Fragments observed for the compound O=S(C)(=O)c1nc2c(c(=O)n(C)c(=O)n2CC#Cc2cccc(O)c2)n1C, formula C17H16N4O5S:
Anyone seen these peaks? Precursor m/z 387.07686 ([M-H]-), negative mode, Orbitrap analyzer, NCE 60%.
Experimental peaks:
# high [> 30 %]
179.05733 [C7H7N4O2-]
# mid [5–30 %]
122.03587 136.05151 164.03420 177.04182 [C7H5N4O2-] 178.04952 [C7H6N4O2-] 184.98999 193.07286 [C8H9N4O2-] 200.01347
# low [≤ 5 %]
96.05634 257.03564
